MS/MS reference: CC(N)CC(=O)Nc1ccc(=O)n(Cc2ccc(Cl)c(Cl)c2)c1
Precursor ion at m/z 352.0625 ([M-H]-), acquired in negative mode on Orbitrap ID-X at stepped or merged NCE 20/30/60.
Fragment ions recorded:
>30%: 352.0618 [C16H16Cl2N3O2-]	193.0851 [C9H11N3O2-]	135.0202 [C6H3N2O2-]	108.0329 | 5-30%: 267.0092 [C12H9Cl2N2O-]	135.0564 [C7H7N2O-]	93.0456 [C5H5N2-] | <5%: 107.0253 [C5H3N2O-]
